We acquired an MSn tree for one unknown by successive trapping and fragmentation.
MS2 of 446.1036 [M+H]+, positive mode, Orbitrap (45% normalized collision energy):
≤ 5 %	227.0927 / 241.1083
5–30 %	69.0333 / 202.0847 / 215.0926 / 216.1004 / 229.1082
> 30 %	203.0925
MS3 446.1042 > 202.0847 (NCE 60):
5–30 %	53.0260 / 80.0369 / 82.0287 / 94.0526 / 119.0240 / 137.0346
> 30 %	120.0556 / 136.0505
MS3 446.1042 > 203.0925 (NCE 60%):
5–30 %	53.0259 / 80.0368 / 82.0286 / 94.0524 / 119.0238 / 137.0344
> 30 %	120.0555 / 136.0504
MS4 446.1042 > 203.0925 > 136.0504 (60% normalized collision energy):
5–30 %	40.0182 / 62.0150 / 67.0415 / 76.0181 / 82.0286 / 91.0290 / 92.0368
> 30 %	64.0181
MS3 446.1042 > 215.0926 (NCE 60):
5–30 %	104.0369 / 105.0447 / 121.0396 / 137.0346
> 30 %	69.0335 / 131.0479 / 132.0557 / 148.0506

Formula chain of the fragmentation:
C20H21ClN5O3S+ -(C10H10ClNO2S)-> C10H11N4O+
C20H21ClN5O3S+ -(C9H10ClNO2S)-> C11H11N4O+
formula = C20H20ClN5O3S
smiles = c1c(Cl)cccc1S(=O)(=O)N1CCN(c2ccc(-c3noc(C4CC4)n3)cn2)CC1
